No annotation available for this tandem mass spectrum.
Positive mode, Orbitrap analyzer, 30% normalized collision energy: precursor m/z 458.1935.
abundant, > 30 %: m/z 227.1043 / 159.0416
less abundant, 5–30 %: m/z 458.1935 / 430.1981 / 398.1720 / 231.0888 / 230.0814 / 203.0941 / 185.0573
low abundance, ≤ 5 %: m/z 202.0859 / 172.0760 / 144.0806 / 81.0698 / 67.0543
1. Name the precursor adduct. [M+H]+
2. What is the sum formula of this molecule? C26H26F3NO3
3. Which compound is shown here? Etrasimod
4. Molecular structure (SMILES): O=C(O)CC1CCc2c1[nH]c1ccc(OCc3ccc(C4CCCC4)c(C(F)(F)F)c3)cc21
